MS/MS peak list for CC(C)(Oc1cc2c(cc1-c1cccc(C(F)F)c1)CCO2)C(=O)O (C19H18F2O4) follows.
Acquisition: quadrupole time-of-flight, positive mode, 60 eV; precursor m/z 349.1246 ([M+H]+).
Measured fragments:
107.0484   20 C7H7O+, 141.0507   14, 152.0633   60, 155.0855   23, 165.0703   100 C13H9+, 166.0773   74 C13H10+
193.0660   26, 194.0734   44, 195.0814   28, 196.0701   32, 197.0761   27 C14H10F+, 199.0576   19
205.0655   21, 213.0738   45, 223.0767   24, 241.0672   54
